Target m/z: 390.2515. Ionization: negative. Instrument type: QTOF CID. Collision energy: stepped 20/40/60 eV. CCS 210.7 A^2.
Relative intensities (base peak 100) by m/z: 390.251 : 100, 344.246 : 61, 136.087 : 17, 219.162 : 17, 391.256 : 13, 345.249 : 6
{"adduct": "[M+HCOO]-", "neutral_mass": "345.2529", "formula": "C19H31N5O", "groups": "urea, piperidine, pyrimidine", "smiles": "CC(C)c1nccc(N2CCC(NC(=O)NC3CCCCC3)CC2)n1"}
